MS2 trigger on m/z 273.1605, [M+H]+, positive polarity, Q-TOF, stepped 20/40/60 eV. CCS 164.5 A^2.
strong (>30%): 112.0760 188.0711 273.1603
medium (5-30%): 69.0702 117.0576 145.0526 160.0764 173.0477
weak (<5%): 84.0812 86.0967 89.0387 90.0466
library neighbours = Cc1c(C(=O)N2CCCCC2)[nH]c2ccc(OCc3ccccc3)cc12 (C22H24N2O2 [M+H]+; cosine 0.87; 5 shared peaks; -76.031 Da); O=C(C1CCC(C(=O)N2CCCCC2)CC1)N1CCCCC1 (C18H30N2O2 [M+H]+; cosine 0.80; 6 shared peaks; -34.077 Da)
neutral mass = 272.1525
formula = C16H20N2O2
rdbe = 8
smiles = O=C(c1c(C)[nH]c2ccc(OC)cc12)N1CCCCC1
name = 5-methoxy-2-methyl-3-(piperidine-1-carbonyl)-1H-indole
